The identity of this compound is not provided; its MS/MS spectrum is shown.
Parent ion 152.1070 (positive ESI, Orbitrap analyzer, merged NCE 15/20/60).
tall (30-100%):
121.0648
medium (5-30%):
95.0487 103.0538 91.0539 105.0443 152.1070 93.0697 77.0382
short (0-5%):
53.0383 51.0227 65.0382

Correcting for [M+H]+, the parent compound comes out at 152.1070 - 1.0073 = 151.0997 Da.
Searching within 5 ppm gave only C9H13NO (+0.1 ppm, RDBE 4), so the assignment is unambiguous.
Breaking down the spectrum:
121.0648 C8H9O+, loss of methylamine (CH5N)
103.0538 C8H7+, loss of CH7NO
95.0487 C6H7O+, loss of C3H7N
93.0697 C7H9+, loss of C2H5NO
91.0539 C7H7+, loss of C2H7NO; benzyl/tropylium
77.0382 C6H5+, loss of C3H9NO; phenyl
NP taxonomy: Alkaloids / Tyrosine alkaloids
Everything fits N-Methyltyramine, C9H13NO, SMILES CNCCc1ccc(O)cc1.
